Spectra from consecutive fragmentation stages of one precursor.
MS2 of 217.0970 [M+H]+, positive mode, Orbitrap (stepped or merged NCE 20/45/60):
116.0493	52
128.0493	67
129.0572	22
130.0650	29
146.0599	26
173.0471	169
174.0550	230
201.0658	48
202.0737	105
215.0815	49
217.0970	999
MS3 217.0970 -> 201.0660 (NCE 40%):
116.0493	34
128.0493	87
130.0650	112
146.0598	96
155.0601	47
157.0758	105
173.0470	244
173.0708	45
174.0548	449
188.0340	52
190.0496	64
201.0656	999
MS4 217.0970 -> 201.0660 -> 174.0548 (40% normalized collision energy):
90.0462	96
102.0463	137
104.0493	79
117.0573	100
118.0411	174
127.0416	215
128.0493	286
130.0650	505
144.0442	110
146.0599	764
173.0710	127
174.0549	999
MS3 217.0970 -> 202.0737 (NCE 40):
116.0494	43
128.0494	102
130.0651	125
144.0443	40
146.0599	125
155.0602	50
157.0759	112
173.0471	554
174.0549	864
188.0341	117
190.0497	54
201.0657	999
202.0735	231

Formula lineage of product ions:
C12H13N2O2+ -(CH4)-> C11H9N2O2+ -(CHN)-> C10H8NO2+
C12H13N2O2+ -(CH3)-> C11H10N2O2+
So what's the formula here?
C12H12N2O2
Enter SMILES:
CN(C)c1cc(C(=O)O)c2ccccc2n1
